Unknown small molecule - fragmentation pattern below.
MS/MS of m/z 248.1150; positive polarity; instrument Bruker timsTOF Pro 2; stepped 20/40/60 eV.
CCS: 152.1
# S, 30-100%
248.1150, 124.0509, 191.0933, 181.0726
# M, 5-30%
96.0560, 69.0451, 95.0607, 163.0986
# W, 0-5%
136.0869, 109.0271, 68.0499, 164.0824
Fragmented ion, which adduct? [M+H]+
Molecular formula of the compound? C11H13N5O2
Structure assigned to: 4-(1,3-dimethyl-2,6-dioxo-2,3,6,7-tetrahydro-1H-purin-7-yl)butanenitrile
Please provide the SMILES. n1(CCCC#N)cnc2c1c(=O)n(C)c(=O)n2C
